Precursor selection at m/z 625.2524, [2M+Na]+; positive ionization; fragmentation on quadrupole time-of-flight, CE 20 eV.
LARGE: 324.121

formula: C17H19NO4
precursor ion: C34H38N2NaO8+
fragments: 324.121 C17H19NNaO4+
rdbe: 9
